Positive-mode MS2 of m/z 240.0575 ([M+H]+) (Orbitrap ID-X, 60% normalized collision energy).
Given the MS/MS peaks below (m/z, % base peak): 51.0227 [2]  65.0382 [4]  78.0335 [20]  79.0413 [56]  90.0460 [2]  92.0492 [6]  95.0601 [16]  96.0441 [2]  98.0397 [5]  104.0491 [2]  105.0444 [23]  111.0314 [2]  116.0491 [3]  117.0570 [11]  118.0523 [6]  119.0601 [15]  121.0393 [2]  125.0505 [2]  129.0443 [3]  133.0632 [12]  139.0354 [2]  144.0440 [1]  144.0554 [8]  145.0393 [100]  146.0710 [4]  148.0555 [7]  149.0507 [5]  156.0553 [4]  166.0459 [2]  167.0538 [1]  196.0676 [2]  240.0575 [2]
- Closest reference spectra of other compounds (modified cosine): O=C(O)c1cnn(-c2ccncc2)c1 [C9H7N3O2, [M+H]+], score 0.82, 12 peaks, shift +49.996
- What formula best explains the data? C10H7F2N3O2
- Moieties: carboxylic acid; pyridine; pyrazole
- Identify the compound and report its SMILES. O=C(O)c1cnn(-c2ccncc2)c1C(F)F
